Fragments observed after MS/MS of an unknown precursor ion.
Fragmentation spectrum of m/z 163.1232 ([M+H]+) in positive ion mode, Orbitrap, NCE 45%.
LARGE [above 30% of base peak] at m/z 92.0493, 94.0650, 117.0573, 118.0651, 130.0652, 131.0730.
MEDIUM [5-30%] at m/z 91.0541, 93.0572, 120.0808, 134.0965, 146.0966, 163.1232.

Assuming [M+H]+, what neutral mass results? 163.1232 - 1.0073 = 162.1159 Da.
Nothing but C10H14N2 fits inside 5 ppm (+1.4 ppm off, RDBE 5).
Identify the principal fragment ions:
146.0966 C10H12N+, loss of ammonia (H3N)
131.0730 C9H9N+, loss of CH6N
130.0652 C9H8N+, loss of CH7N
118.0651 C8H8N+, loss of C2H7N
117.0573 C8H7N+, loss of C2H8N
94.0650 C6H8N+, loss of C4H7N
92.0493 C6H6N+, loss of C4H9N
Fragment-to-structure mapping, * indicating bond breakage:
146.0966 *CCCCC(*)c1cccnc1
131.0730 *CCCC(*)c1cccnc1
130.0652 *CCCC(*)c1cccnc1
118.0651 *CCC(*)c1cccnc1
Structure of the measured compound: 3-(piperidin-2-yl)pyridine, C10H14N2, c1cncc(C2CCCCN2)c1.
